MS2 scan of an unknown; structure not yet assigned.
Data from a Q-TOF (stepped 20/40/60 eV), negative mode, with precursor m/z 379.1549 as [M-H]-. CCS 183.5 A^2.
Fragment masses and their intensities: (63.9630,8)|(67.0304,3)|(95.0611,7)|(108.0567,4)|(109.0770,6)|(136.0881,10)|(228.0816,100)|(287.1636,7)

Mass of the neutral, [M-H]- basis: 379.1549 + 1.0073 = 380.1622 Da
Mass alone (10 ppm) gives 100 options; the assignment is C16H24N6O3S, error -2.3 ppm, RDBE 8.
What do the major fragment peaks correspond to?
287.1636 C14H19N6O-, loss of C2H4O2S
228.0816 C9H14N3O2S-, loss of C7H9N3O
136.0881 C7H10N3-, loss of C9H13N3O3S
95.0611 C5H7N2-, loss of C11H16N4O3S
63.9630 O2S-, loss of C16H23N6O
Product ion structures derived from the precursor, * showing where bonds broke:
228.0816 *N1CCS(=O)(=O)CC1c1cnn(CC)c1
Identified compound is 3-(1-ethyl-1H-pyrazol-4-yl)-1,1-dioxo-N-[3-(1H-pyrazol-1-yl)propyl]-1lambda6-thiomorpholine-4-carboxamide; C16H24N6O3S; CCn1cc(C2CS(=O)(=O)CCN2C(=O)NCCCn2cccn2)cn1
